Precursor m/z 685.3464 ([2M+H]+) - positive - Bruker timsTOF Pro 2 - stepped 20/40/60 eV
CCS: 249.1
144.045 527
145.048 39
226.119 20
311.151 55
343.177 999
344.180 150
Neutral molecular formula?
C18H22N4O3
Key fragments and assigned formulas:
343.177 C18H23N4O3+, 311.151 C17H19N4O2+, 144.045 C9H6NO+
Annotation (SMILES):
COCCN1C(=O)NC2CN(C(=O)c3cccc4cc[nH]c34)CCC21
Compound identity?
(3aR,7aS)-5-(1H-indole-7-carbonyl)-1-(2-methoxyethyl)-octahydro-1H-imidazo[4,5-c]pyridin-2-one
